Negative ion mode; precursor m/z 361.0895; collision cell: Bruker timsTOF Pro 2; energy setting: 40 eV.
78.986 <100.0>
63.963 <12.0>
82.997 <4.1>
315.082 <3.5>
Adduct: [M+HCOO]-
Neutral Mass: 316.0915
Formula: C13H20N2O3S2
Fragments: 315.082 C13H19N2O3S2-, 82.997 C4H3S-, 78.986 CH3O2S-, 63.963 O2S-
Groups: sulfone, urea, thiophene
Smiles: CS(=O)(=O)C1CCCN(C(=O)NCc2cccs2)CC1
